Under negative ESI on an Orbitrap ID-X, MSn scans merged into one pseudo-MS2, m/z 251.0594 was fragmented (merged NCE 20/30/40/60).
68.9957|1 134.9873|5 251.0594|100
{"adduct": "[M-H]-", "formula": "C12H13ClN2O2", "rdbe": "7", "smiles": "CNC(=O)c1ccc(Cl)c(NC(=O)C2CC2)c1"}
